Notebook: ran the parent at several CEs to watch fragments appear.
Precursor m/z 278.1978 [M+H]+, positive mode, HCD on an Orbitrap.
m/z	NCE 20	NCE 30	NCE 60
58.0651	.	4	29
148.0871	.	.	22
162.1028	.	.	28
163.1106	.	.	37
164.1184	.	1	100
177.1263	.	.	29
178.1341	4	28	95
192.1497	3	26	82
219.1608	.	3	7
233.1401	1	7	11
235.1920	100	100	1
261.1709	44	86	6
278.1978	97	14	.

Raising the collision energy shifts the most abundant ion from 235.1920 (C13H23N4+) to 164.1184 (C9H14N3+).
Which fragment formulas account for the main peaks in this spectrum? 261.1709 C14H21N4O+, 235.1920 C13H23N4+, 233.1401 C12H17N4O+, 192.1497 C11H18N3+, 178.1341 C10H16N3+, 164.1184 C9H14N3+, 163.1106 C9H13N3+, 162.1028 C9H12N3+
Formula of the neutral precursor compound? C14H23N5O
Putative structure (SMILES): CC(C)(C)c1ccnc(N2CCCN(C(N)=O)CC2)n1
